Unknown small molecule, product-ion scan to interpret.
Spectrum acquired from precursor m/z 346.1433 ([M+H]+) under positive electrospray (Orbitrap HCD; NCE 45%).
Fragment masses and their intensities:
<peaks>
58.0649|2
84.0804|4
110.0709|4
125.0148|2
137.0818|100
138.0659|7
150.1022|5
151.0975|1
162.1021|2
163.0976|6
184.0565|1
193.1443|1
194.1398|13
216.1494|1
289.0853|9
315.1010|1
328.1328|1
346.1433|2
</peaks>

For [M+H]+ the neutral molecule weighs 346.1433 - 1.0073 = 345.1360.
Mass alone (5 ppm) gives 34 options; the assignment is C17H20ClN5O, error +1.1 ppm, RDBE 10.
Peak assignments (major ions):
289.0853 C14H14ClN4O+, loss of C3H7N
194.1398 C9H16N5+, loss of C8H5ClO
163.0976 C8H11N4+, loss of C9H10ClNO
138.0659 C6H8N3O+, loss of C11H13ClN2
137.0818 C6H9N4+, loss of C11H12ClNO
The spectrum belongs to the C17H20ClN5O compound CN1CCN(c2cc(NC(=O)Cc3ccc(Cl)cc3)ncn2)CC1.
